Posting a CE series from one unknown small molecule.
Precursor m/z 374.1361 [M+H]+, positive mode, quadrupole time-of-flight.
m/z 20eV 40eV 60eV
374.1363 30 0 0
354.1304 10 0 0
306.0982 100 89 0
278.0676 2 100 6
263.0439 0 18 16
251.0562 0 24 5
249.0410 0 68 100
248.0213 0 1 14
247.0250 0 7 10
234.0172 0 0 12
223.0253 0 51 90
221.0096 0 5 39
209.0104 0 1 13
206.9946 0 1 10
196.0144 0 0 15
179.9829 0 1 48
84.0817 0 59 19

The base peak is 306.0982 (C13H16ClF3N3+) when the collision energy is low and 249.0410 (C10H9ClF3N2+) when it is high.
{"fragments": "306.0982 C13H16ClF3N3+; 278.0676 C11H12ClF3N3+; 251.0562 C10H11ClF3N2+; 249.0410 C10H9ClF3N2+; 248.0213 C9H6ClF3N3+; 247.0250 C10H7ClF3N2+; 223.0253 C8H7ClF3N2+; 221.0096 C8H5ClF3N2+", "formula": "C16H19ClF3N5", "smiles": "FC(F)(F)c1cnc(N2CCN(CCCn3ccnc3)CC2)c(Cl)c1", "name": "1-[3-chloro-5-(trifluoromethyl)pyridin-2-yl]-4-[3-(1H-imidazol-1-yl)propyl]piperazine"}
